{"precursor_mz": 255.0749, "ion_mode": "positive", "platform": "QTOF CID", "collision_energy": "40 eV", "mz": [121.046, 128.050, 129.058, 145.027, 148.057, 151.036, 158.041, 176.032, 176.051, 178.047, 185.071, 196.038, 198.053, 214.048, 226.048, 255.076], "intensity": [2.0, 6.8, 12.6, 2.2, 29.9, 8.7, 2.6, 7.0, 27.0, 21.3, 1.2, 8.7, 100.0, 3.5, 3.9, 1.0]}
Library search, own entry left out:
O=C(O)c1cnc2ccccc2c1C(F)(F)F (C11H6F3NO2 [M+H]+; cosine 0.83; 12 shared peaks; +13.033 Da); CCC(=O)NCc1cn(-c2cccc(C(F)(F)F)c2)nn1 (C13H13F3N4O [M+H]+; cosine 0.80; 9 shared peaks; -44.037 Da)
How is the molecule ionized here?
[M+H]+
Enter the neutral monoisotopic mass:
254.0667
Formula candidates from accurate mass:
C12H9F3N2O (+3.6 ppm), C12H12F2N2S (-5.1 ppm), C11H20Cl2S (+5.3 ppm); 27 CHNOPSFCl formulas within 10 ppm
Proposed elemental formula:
C12H9F3N2O
Major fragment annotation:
198.053 C10H7F3N+, 178.047 C10H6F2N+, 129.058 C9H7N+
Loss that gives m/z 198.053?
C2H3NO
What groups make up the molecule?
amide, benzene ring, pyridine, trifluoromethyl
Inferred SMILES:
CNC(=O)c1cnc2ccccc2c1C(F)(F)F
